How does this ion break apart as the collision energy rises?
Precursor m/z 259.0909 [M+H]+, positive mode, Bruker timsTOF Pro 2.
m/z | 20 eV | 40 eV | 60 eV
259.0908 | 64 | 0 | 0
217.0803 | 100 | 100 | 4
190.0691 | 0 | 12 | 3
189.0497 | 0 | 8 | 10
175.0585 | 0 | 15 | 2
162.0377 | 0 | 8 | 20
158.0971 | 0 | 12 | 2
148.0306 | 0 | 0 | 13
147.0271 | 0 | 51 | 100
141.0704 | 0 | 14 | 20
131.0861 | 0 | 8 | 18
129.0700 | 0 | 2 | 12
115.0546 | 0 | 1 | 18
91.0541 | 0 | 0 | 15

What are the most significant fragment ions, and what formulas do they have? 217.0803 C12H13N2S+; 115.0546 C9H7+; 91.0541 C7H7+. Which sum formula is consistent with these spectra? C14H14N2OS. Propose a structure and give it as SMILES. CC(=O)Nc1nc(-c2ccc3c(c2)CCC3)cs1.
